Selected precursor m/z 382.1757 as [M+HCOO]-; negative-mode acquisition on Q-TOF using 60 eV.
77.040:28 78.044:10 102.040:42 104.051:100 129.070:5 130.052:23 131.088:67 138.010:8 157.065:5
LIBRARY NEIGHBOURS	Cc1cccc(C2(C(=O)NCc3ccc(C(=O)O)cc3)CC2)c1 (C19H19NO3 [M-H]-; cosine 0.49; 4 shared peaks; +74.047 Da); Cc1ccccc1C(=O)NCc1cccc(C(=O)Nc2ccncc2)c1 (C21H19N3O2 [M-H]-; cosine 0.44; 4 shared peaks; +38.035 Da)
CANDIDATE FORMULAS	C15H23F4N3O (-0.7 ppm), C20H23N3O2 (-4.5 ppm), C18H28NO3P (-9.4 ppm); 29 CHNOPSFCl formulas within 10 ppm
FORMULA	C20H23N3O2
PRECURSOR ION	C21H24N3O4-
RDBE	11
SMILES	Cc1ccccc1C1(CNC(=O)NC(C(N)=O)c2ccccc2)CC1
